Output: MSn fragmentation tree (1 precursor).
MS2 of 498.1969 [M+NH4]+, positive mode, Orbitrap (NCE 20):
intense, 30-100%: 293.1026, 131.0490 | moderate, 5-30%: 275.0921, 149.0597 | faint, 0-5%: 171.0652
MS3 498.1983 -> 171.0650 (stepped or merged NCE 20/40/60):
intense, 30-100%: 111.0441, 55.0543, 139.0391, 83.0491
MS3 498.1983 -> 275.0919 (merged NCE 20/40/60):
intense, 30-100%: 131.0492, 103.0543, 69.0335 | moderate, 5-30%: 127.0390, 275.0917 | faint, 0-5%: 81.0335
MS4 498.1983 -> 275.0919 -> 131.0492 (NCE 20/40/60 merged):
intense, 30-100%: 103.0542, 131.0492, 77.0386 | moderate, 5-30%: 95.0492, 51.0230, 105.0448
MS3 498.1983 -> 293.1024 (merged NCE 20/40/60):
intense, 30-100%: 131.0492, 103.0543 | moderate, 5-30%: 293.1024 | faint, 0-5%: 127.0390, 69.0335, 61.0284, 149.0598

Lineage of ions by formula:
C23H32NO11+ -(C15H21NO7)-> C8H11O4+
C23H32NO11+ -(C8H17NO6)-> C15H15O5+ -(C6H8O4)-> C9H7O+
C23H32NO11+ -(C8H15NO5)-> C15H17O6+
- MolecularFormula: C23H28O11
- Best-matching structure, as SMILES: COC(=O)C1=CC(O)C(O)C(OC2OC(CO)C(O)C(O)C2OC(=O)C=Cc2ccccc2)C1
